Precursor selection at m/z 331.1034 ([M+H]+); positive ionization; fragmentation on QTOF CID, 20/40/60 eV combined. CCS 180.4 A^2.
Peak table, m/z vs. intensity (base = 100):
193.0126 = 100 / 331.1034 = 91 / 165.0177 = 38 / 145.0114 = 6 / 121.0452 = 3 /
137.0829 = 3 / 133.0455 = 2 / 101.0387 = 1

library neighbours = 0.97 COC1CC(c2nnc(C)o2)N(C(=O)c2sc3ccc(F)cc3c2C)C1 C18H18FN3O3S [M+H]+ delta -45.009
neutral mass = 330.0951
formula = C16H15FN4OS
fragments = 193.0126 C10H6FOS+, 165.0177 C9H6FS+
smiles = Cc1nnc2n1CCN(C(=O)c1sc3ccc(F)cc3c1C)C2
